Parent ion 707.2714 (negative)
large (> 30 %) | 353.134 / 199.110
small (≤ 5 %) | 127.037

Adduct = [2M-H]-
Formula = C17H20F2N2O4
Smiles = O=C(Cc1cc(F)ccc1F)N1CCN(C2(C(=O)O)CCOC2)CC1
Instrument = Bruker timsTOF Pro 2
Collision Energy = stepped 20/40/60 eV
Ccs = 251.3
